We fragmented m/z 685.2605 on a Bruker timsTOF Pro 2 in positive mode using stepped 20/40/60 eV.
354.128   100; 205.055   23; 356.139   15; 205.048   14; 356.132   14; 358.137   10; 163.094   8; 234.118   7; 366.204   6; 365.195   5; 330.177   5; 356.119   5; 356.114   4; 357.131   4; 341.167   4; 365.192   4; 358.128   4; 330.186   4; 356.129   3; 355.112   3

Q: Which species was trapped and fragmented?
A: [2M+Na]+
Q: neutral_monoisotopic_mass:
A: 331.1354
Q: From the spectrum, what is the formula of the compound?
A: C17H21N3O2S
